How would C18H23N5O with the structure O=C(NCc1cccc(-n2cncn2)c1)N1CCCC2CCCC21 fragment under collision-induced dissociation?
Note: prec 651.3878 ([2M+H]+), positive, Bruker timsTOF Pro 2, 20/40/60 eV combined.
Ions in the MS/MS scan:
326.198(100)(C18H24N5O+) 126.128(37)(C8H16N+) 201.077(11)(C10H9N4O+) 109.101(7)(C8H13+) 152.107(4)(C9H14NO+)
Ion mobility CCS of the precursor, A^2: 258.6
